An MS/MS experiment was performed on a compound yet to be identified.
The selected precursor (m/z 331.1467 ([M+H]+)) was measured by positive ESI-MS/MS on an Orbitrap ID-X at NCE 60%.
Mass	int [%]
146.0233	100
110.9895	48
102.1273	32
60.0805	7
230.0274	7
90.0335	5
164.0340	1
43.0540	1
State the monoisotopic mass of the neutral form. 330.1402. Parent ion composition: C18H23N2O2S+. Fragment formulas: 230.0274 C12H8NO2S+, 146.0233 C8H4NO2+, 110.9895 C5H3OS+, 102.1273 C6H16N+, 90.0335 C6H4N+, 60.0805 C3H10N+. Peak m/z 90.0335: C6H4N+. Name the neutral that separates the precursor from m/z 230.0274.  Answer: C6H15N. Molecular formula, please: C18H22N2O2S. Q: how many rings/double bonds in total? 9. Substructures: amide; benzene ring; thiophene. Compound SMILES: CCCN(CCC)C(=O)c1ccccc1NC(=O)c1cccs1. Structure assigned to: N-[2-(dipropylcarbamoyl)phenyl]thiophene-2-carboxamide.
